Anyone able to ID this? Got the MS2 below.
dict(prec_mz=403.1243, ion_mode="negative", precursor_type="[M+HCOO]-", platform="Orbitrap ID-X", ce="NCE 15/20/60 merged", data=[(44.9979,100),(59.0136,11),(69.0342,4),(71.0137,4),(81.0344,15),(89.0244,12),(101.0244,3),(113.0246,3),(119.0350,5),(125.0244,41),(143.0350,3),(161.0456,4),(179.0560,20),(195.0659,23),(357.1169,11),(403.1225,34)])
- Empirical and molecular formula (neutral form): C16H22O9
- Compound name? Sweroside
- What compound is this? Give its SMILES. C=CC1C(OC2OC(CO)C(O)C(O)C2O)OC=C2C(=O)OCCC21
